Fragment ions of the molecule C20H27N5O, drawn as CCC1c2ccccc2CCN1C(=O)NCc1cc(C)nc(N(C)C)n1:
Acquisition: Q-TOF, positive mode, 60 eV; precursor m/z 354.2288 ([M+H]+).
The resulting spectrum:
5-30%: 105.0705 [C8H9+] / 151.1009 | 30-100%: 91.0548 [C7H7+] / 95.0612 [C5H7N2+] / 115.0546 [C9H7+] / 117.0704 [C9H9+] / 150.1031 [C8H12N3+] / 165.1140 [C8H13N4+]
